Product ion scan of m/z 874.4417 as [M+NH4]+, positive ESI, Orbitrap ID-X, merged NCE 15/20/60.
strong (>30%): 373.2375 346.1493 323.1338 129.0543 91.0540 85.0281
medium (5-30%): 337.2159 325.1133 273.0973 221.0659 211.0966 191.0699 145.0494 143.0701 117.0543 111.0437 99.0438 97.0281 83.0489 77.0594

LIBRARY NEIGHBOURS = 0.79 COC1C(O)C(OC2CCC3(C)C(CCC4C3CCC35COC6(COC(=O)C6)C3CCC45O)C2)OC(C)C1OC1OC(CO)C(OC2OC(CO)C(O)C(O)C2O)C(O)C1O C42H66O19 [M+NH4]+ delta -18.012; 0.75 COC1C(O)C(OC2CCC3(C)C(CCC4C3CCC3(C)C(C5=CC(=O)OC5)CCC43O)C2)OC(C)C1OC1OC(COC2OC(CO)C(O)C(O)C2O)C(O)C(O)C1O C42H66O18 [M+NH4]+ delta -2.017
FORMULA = C42H64O18
FRAGMENTS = 373.2375 C23H33O4+, 323.1338 C13H23O9+, 91.0540 C7H7+
RDBE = 11
CLASS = Carbohydrates and carbohydrate conjugates
GROUPS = lactone, alcohol, methoxy, glycoside
SMILES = C=C1C(C2=CC(=O)OC2)CCC2(O)C1CC1C2CCC2CC(OC3OC(C)C(OC4OC(COC5OC(CO)C(O)C(O)C5O)C(O)C(O)C4O)C(OC)C3O)CCC21C
REPORTED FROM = Thevetia peruviana, Thevetia neriifolia
